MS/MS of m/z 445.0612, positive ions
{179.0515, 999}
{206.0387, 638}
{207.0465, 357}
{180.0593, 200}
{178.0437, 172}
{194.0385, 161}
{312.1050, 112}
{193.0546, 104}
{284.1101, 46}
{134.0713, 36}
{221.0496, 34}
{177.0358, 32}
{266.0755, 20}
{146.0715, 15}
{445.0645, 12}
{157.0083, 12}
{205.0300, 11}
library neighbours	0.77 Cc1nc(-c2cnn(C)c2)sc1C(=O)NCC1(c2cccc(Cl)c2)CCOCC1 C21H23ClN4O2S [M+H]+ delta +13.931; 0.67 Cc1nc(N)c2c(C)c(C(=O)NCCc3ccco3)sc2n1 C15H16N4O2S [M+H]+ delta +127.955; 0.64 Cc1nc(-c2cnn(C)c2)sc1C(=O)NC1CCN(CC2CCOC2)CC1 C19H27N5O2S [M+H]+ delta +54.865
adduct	[M+H]+
formula	C17H15F3N4O3S2
fragments	312.1050 C16H16N4OS+, 221.0496 C9H9N4OS+, 206.0387 C9H8N3OS+, 194.0385 C8H8N3OS+, 180.0593 C8H10N3S+
rdbe	11
smiles	Cc1nnc2sc(C(=O)NCc3ccc(S(=O)(=O)C(F)(F)F)cc3)c(N)c2c1C
instrument	Orbitrap ID-X
collision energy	NCE 45
